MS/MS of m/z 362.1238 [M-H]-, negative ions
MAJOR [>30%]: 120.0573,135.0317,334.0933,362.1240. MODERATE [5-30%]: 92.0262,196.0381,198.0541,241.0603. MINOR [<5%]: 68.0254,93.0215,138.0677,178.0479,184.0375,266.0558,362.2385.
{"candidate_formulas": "C11H24ClF2N5O2S (+1.0 ppm), C17H16F3N5O (+1.1 ppm), C9H17F4N7O4 (+9.0 ppm), C13H21N3O9 (+9.1 ppm); 84 CHNOPSFCl formulas within 10 ppm", "formula": "C17H16F3N5O", "neutral_losses": "C2H4 (ethylene) to 334.0933", "rdbe": "11", "smiles": "Cn1c(C(=O)NC2(c3nnc[nH]3)CCC2)cc2cc(C(F)(F)F)ccc21", "instrument": "Bruker timsTOF Pro 2", "collision_energy": "stepped 20/40/60 eV", "ccs": "184.3"}
